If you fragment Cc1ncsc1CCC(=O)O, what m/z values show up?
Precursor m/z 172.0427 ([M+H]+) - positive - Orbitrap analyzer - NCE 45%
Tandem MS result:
intense (> 30 %) at m/z 112.0214 [C5H6NS+],113.0292 [C5H7NS+].
moderate (5–30 %) at m/z 126.0371 [C6H8NS+],172.0428 [C7H10NO2S+].
faint (≤ 5 %) at m/z 85.0104,99.0261.
